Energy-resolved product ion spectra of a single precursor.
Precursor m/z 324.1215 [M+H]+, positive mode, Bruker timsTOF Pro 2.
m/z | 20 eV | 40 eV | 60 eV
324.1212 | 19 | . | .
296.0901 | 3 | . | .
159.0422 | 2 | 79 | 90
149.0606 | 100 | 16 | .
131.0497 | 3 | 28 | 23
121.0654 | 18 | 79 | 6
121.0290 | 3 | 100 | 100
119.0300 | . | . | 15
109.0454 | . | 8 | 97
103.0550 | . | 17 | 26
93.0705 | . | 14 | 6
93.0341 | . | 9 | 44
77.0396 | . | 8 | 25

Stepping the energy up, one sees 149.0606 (C9H9O2+) lose its lead to 121.0290 (C7H5O2+).
Question: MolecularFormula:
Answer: C17H16F3NO2
Question: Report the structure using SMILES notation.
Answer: CCOc1ccccc1C(=O)NCc1ccc(C(F)(F)F)cc1
